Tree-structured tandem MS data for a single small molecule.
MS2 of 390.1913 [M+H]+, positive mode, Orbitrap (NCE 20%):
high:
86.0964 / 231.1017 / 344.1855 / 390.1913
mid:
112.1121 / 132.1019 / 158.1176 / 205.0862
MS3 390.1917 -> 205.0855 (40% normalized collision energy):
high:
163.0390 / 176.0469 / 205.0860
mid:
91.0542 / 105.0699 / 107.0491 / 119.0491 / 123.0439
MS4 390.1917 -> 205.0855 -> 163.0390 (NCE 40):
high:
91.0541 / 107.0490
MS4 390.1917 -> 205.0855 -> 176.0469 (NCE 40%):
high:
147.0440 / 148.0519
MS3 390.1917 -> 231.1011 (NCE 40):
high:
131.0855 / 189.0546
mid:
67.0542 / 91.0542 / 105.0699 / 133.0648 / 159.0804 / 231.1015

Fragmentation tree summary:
C21H28NO6+ -(C9H15NO3)-> C12H13O3+ -(C3H6)-> C9H7O3+
C21H28NO6+ -(C9H15NO3)-> C12H13O3+ -(C2H5)-> C10H8O3+
C21H28NO6+ -(C7H13NO3)-> C14H15O3+
{"formula": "C21H27NO6", "smiles": "CCCc1cc(=O)oc2cc(OC(C)C(=O)NC(CC(C)C)C(=O)O)ccc12", "name": "(2S)-4-methyl-2-(2-((2-oxo-4-propyl-2H-chromen-7-yl)oxy)propanamido)pentanoic acid"}
